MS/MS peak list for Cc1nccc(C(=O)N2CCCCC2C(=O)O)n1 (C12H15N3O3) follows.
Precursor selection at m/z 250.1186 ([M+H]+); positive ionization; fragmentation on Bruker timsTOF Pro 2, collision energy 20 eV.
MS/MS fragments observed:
strong (over 30%)	250.119
medium (5 to 30%)	95.061 123.056 206.129 84.081 139.051 128.071
weak (up to 5%)	178.134 111.056 222.125 165.102
Ion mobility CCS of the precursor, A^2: 161.2
